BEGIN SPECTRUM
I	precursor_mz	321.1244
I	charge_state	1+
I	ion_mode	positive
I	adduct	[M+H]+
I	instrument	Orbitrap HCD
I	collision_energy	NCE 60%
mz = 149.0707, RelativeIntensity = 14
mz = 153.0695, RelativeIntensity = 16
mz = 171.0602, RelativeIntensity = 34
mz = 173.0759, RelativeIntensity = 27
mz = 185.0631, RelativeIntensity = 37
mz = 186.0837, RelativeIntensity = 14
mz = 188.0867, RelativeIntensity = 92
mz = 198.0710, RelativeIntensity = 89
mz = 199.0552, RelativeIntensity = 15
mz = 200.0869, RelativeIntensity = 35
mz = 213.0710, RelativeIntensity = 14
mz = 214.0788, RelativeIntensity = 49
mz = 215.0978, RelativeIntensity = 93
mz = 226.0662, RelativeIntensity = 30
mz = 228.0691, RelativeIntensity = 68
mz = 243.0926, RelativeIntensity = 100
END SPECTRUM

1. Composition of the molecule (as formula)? C16H17FN2O4
2. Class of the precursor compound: Benzenoids > Benzene and substituted derivatives > Halobenzenes
3. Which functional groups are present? ester; alcohol; methoxy; benzene ring; pyrazole; aryl fluoride
4. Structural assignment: COC(=O)C1C(c2cccc(F)c2)c2c([nH][nH]c2=O)CC1(C)O
